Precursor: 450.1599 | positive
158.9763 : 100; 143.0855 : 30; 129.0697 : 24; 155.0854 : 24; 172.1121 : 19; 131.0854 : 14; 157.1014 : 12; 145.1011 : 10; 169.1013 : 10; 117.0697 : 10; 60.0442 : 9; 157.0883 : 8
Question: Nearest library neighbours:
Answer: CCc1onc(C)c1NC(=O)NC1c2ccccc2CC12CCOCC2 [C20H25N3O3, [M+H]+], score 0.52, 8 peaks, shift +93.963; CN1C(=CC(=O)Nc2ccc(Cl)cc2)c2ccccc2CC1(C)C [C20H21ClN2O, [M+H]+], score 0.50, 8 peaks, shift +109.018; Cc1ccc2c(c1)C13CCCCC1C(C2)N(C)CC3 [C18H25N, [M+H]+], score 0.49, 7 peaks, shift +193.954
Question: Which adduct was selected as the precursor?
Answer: [M+H]+
Question: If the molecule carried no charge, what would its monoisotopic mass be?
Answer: 449.1524
Question: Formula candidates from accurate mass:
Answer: C17H28ClF4N3O2S (-0.1 ppm), C24H29Cl2NO3 (+0.4 ppm), C23H21ClFN7 (-1.1 ppm), C19H31NO7S2 (-3.5 ppm); 112 CHNOPSFCl formulas within 5 ppm
Question: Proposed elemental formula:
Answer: C24H29Cl2NO3
Question: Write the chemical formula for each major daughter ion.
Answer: 172.1121 C12H14N+; 158.9763 C7H5Cl2+; 155.0854 C12H11+; 143.0855 C11H11+; 129.0697 C10H9+
Question: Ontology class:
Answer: Organoheterocyclic compounds > Tetrahydroisoquinolines
Question: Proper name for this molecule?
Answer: Mevidalen
Question: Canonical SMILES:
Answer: CC1c2cccc(CCC(C)(C)O)c2CC(CO)N1C(=O)Cc1c(Cl)cccc1Cl
Question: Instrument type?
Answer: Orbitrap ID-X
Question: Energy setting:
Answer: 60% (normalized)
